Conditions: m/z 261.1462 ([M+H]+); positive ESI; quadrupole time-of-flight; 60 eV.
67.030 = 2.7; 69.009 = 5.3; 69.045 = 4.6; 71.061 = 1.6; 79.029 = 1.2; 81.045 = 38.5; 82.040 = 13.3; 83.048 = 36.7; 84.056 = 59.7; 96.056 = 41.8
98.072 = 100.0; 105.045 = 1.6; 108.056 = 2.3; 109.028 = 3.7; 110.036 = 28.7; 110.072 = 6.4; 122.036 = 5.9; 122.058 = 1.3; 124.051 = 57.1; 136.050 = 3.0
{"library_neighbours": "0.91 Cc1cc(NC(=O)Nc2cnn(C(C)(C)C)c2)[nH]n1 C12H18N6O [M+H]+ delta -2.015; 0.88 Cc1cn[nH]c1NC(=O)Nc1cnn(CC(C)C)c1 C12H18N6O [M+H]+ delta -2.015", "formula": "C12H16N6O", "groups": "urea; pyrazole", "smiles": "Cn1ccc(NC(=O)Nc2ccnn2CC2CC2)n1", "name": "1-[1-(cyclopropylmethyl)-1H-pyrazol-5-yl]-3-(1-methyl-1H-pyrazol-3-yl)urea"}
